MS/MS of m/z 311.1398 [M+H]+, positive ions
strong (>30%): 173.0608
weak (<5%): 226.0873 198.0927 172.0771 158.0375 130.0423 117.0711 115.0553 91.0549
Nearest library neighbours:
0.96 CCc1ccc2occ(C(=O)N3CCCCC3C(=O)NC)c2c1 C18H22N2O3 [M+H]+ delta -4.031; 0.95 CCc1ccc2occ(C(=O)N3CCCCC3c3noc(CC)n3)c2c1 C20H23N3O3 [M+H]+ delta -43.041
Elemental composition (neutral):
C18H18N2O3
Structure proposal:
CCc1ccc2occ(C(=O)NCc3cnc(C4CC4)o3)c2c1
Instrument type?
Bruker timsTOF Pro 2
Which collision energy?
40 eV
